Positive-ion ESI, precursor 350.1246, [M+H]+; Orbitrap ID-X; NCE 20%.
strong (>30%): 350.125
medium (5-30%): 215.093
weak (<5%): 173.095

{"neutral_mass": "349.1175", "formula": "C18H15N5O3", "fragments": "215.093 C11H11N4O+", "smiles": "Cn1nc(-c2ccncc2)cc1CNC(=O)c1cc(-c2ccco2)on1"}
